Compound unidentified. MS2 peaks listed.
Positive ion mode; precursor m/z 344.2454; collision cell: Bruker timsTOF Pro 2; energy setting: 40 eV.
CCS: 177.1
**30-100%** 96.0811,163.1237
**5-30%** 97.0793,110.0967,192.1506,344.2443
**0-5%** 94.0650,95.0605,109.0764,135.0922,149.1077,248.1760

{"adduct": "[M+H]+", "formula": "C19H29N5O", "smiles": "Cn1ccnc1CC1CCN(CC2CCOC2c2ccnn2C)CC1", "name": "4-[(1-methyl-1H-imidazol-2-yl)methyl]-1-{[(2R,3S)-2-(1-methyl-1H-pyrazol-5-yl)oxolan-3-yl]methyl}piperidine"}
